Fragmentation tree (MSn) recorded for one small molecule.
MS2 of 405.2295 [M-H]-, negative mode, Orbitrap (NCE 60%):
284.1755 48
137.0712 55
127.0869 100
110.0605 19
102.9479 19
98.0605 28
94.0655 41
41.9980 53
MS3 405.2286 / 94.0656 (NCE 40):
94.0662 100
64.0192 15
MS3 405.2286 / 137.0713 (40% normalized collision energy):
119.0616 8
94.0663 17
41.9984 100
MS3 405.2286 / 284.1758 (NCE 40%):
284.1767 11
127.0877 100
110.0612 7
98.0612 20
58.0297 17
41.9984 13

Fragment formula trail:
C24H29N4O2-, minus C18H21N3O2 gives C6H8N-
C24H29N4O2-, minus C17H20N2O gives C7H9N2O-
C24H29N4O2-, minus C7H7NO gives C17H22N3O-
formula	C24H30N4O2
smiles	C(CNC(=O)C1CCCN(C(=O)c2[nH]c(C)cc2C)C1)c1c[nH]c2ccc(C)cc12
name	1-(3,5-DIMETHYL-1H-PYRROLE-2-CARBONYL)-N-[2-(5-METHYL-1H-INDOL-3-YL)ETHYL]PIPERIDINE-3-CARBOXAMIDE
